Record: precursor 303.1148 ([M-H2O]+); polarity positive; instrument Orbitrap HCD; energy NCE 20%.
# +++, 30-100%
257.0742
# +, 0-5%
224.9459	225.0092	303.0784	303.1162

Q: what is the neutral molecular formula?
C14H19N5O2S
Formula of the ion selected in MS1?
C14H17N5OS+
Identify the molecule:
2-({1-[3-(methoxymethyl)-1,2,4-thiadiazol-5-yl]piperidin-4-yl}methoxy)pyrazine
Structure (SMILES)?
COCc1nsc(N2CCC(COc3cnccn3)CC2)n1
